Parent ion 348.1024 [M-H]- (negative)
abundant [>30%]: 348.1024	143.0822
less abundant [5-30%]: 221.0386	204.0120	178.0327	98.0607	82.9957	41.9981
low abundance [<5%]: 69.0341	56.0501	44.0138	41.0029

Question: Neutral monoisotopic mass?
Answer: 349.1096
Question: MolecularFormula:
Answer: C16H19N3O4S
Question: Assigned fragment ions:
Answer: 204.0120 C10H6NO2S-; 178.0327 C9H8NOS-; 143.0822 C6H11N2O2-; 82.9957 C4H3S-; 41.9981 CNO-
Question: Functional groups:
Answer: amide; alcohol; piperidine; thiophene
Question: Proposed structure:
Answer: Cc1oc(-c2cccs2)nc1CC(=O)N1CCC(O)(C(N)=O)CC1
Question: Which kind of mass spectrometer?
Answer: Orbitrap ID-X
Question: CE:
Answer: merged NCE 20/30/60
